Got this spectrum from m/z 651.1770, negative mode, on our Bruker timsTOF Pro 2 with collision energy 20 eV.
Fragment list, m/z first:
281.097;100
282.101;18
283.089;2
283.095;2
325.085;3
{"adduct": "[2M-H]-", "formula": "C14H18N2O5S"}
